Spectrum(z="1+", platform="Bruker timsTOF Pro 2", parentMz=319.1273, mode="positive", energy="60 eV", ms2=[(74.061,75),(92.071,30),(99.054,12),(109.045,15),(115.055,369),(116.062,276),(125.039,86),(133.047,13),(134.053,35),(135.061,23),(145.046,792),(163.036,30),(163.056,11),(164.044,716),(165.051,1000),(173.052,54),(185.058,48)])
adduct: [M+H]+
neutral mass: 318.1191
candidate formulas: C14H17F3N2O3 (+2.8 ppm), C8H20ClFN6O4 (-5.8 ppm), C13H25ClF2O2S (-9.9 ppm); 57 CHNOPSFCl formulas within 10 ppm
formula: C14H17F3N2O3
rdbe: 6
smiles: c1ccc2c(c1)C(NC(=O)NC(CO)CO)(C(F)(F)F)CC2
